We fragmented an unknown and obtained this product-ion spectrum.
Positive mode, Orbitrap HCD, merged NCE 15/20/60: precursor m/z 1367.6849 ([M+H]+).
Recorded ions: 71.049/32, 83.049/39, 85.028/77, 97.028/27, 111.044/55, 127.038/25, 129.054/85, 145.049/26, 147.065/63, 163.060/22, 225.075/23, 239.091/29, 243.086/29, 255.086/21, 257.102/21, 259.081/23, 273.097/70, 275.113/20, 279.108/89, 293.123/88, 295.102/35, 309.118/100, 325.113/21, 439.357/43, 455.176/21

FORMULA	C65H106O30
NP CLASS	Terpenoids > Triterpenoids > Oleanane triterpenoids
SMILES	CC1OC(OC2C(CO)OC(OCC3OC(OC(=O)C45CCC(C)(C)CC4C4=CCC6C7(C)CCC(OC8OCC(OC9OC(CO)C(O)C(O)C9O)C(O)C8OC8OC(C)C(O)C(O)C8O)C(C)(C)C7CCC6(C)C4(C)CC5)C(O)C(O)C3O)C(O)C2O)C(O)C(O)C1O
NAME	Hederacolchiside E
